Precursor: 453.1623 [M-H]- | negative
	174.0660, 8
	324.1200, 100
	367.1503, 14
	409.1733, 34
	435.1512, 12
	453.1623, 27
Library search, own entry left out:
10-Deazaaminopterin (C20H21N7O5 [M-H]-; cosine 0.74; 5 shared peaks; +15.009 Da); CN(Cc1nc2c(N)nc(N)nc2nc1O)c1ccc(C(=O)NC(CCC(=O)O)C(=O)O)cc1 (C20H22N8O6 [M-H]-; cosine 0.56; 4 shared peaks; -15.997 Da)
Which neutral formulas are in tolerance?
C21H28F5O3P (-0.1 ppm), C26H25F3N2S (+1.1 ppm), C20H22N8O5 (-3.8 ppm), C24H32Cl2O4 (+4.0 ppm), C23H32ClO5P (+4.4 ppm); 127 CHNOPSFCl formulas within 5 ppm
Predicted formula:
C20H22N8O5
Deduce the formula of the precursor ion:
C20H21N8O5-
Annotation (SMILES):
CN(Cc1cnc2nc(N)nc(N)c2n1)c1ccc(C(=O)NC(CCC(=O)O)C(=O)O)cc1
Annotated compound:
methotrexate
Instrument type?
Orbitrap ID-X
Energy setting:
NCE 30%
